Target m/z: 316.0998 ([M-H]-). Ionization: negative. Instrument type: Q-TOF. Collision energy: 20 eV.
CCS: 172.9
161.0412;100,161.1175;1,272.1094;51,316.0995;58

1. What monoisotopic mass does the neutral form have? 317.1063
2. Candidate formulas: C10H22ClFN3O3P (-0.2 ppm), C10H13F6N5 (-1.4 ppm), C17H16FNO4 (+2.3 ppm), C11H18F3NO6 (-4.9 ppm); 52 CHNOPSFCl formulas within 10 ppm
3. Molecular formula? C17H16FNO4
4. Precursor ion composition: C17H15FNO4-
5. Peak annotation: 272.1094 C16H15FNO2-, 161.0412 C10H6FO-
6. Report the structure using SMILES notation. O=C(O)C1CCCN(C(=O)c2occc2-c2ccc(F)cc2)C1
